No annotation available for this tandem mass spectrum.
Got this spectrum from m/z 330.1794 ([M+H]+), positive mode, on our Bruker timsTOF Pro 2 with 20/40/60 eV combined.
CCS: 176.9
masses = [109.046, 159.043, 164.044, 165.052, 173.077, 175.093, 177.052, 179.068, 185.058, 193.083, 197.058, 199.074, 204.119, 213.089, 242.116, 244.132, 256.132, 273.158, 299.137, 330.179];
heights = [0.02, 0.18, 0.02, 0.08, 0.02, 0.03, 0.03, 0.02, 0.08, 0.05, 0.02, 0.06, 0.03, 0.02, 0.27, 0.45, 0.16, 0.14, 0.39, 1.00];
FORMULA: C16H22F3N3O
GROUPS: tertiary amine, urea, benzene ring, piperidine, trifluoromethyl
SMILES: C1CCN(C)C(c2ccc(C(F)(F)F)cc2)C1CNC(=O)NC
